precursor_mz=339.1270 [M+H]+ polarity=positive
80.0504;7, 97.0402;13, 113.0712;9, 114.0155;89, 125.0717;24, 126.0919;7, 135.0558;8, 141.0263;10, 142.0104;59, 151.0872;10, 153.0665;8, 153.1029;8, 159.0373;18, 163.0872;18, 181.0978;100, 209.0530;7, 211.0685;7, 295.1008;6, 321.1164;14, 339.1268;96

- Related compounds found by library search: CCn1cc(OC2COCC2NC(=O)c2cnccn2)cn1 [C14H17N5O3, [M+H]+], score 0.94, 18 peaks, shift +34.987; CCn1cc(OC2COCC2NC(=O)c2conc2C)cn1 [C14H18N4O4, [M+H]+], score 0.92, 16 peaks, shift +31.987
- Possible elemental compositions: C15H16F2N4O3 (+2.0 ppm), C15H24F2O2S2 (+3.4 ppm), C9H18F4N4O5 (-4.8 ppm); 71 CHNOPSFCl formulas within 10 ppm
- What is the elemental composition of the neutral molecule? C15H16F2N4O3
- Assign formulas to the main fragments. 159.0373 C6H5F2N2O+; 142.0104 C6H2F2NO+; 114.0155 C5H2F2N+
- Enter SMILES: CCn1cc(OC2COCC2NC(=O)c2ncc(F)cc2F)cn1
- Instrument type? Bruker timsTOF Pro 2
- Energy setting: stepped 20/40/60 eV
- CCS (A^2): 175.0
